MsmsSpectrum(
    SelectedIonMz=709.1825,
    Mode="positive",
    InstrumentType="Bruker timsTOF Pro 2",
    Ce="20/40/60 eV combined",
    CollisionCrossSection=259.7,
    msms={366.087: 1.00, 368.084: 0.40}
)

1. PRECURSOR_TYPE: [2M+Na]+
2. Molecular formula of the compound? C19H18ClNO3
